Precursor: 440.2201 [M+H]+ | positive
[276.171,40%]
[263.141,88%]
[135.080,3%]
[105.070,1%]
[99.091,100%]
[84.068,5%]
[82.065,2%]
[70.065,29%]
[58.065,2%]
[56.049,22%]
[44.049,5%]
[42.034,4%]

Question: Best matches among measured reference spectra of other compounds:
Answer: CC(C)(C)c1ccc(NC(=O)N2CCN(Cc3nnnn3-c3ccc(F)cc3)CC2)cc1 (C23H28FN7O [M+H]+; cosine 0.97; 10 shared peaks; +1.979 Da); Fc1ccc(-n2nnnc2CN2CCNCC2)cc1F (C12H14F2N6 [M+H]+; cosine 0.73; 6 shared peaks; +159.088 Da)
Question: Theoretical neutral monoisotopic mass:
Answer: 439.2132
Question: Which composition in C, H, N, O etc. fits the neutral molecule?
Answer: C22H26FN7O2
Question: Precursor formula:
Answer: C22H27FN7O2+
Question: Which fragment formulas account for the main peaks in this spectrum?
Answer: 276.171 C15H22N3O2+, 263.141 C12H16FN6+, 99.091 C5H11N2+
Question: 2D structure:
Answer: COc1ccc(CCNC(=O)N2CCN(Cc3nnnn3-c3cccc(F)c3)CC2)cc1
Question: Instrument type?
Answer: Orbitrap ID-X, MSn scans merged into one pseudo-MS2
Question: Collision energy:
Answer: stepped or merged NCE 15/20/40/60
